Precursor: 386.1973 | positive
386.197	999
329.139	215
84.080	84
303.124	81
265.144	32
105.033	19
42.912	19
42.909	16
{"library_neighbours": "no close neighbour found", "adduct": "[M+H]+", "candidate_formulas": "C23H23N5O (-0.6 ppm), C15H27N7O3S (+1.1 ppm), C11H26F2N9O2P (-3.9 ppm); 28 CHNOPSFCl formulas within 5 ppm", "formula": "C23H23N5O", "rdbe": "15", "groups": "tertiary amine, benzene ring, pyridine, piperazine", "smiles": "Cc1ccc2nc(N3CCN(C)CC3)c(-c3noc(-c4ccccc4)n3)cc2c1", "instrument": "Orbitrap ID-X", "collision_energy": "NCE 20"}
